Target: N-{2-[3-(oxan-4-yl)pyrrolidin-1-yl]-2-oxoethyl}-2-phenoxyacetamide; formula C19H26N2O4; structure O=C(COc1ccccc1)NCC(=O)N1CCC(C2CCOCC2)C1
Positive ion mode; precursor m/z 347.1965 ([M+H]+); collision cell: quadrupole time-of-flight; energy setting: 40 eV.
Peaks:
253.154	4
168.139	20
164.070	7
156.139	100
154.123	15
146.060	6
135.043	2
109.101	2
107.049	32
95.085	3
93.070	2
79.054	6
77.039	10
Collision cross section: 193.6
